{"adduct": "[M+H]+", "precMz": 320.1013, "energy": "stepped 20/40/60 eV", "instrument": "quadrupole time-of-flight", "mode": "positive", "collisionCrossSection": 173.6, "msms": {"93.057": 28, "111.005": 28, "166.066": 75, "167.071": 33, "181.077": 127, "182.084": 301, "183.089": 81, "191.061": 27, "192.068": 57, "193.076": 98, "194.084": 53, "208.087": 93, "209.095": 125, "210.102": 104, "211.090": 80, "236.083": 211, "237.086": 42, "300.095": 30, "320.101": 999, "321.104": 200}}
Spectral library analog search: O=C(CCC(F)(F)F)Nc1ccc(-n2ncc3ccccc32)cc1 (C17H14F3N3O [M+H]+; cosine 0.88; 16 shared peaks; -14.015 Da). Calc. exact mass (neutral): 319.0932. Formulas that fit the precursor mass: C8H14ClF4N7 (+1.5 ppm), C16H12F3N3O (+2.4 ppm), C8H19F2N5O2S2 (-2.5 ppm); 61 CHNOPSFCl formulas within 10 ppm. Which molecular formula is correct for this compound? C16H12F3N3O. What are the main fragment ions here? 236.083 C14H10N3O+; 210.102 C13H12N3+; 208.087 C13H10N3+; 193.076 C13H9N2+; 192.068 C13H8N2+. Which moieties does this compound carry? amide, benzene ring, pyrazole, trifluoromethyl. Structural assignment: O=C(CC(F)(F)F)Nc1ccc(-n2ncc3ccccc32)cc1.
